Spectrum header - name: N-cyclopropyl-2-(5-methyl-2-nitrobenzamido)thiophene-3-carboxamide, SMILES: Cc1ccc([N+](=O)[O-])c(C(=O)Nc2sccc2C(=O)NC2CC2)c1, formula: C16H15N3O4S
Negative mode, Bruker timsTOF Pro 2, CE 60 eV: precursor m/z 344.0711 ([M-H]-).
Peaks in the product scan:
strong (>30%): 121.994 89.015 95.992
medium (5-30%): 150.997 81.976 107.992 106.042 123.985 80.980 97.000
weak (<5%): 104.050 182.061 166.992 214.032 163.033 178.993
Ion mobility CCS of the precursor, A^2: 179.7
